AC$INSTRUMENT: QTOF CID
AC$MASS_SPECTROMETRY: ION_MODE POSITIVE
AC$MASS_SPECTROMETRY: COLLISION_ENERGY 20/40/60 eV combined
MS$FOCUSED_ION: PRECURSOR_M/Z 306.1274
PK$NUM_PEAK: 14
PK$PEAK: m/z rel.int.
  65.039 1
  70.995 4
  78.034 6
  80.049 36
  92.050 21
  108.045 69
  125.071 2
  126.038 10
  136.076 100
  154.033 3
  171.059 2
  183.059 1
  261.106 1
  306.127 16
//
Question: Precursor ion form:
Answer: [M+H]+
Question: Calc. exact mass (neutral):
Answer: 305.1198
Question: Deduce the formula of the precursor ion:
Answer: C15H20N3O2S+
Question: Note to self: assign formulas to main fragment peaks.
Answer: 154.033 C7H8NOS+; 136.076 C8H10NO+; 126.038 C6H8NS+; 108.045 C6H6NO+; 92.050 C6H6N+; 80.049 C5H6N+; 78.034 C5H4N+
Question: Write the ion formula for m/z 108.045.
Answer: C6H6NO+
Question: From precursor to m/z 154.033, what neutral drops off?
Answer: C8H12N2O
Question: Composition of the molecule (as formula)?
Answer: C15H19N3O2S
Question: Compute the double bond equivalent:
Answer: 8
Question: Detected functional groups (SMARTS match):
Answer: amide, pyridine, thiazole
Question: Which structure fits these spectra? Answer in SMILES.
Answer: C(C)Oc1ncccc1CNC(=O)Cc1csc(CC)n1
